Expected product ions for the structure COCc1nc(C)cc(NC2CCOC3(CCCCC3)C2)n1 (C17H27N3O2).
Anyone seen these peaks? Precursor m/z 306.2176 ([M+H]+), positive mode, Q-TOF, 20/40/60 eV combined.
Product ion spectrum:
79.054	4	C6H7+
81.045	3
81.070	9	C6H9+
99.081	4	C6H11O+
107.061	7	C6H7N2+
122.072	14	C6H8N3+
148.087	5	C8H10N3+
154.098	22	C7H12N3O+
180.114	33	C9H14N3O+
192.114	8	C10H14N3O+
210.125	9	C10H16N3O2+
306.218	100	C17H28N3O2+
Collision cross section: 182.9
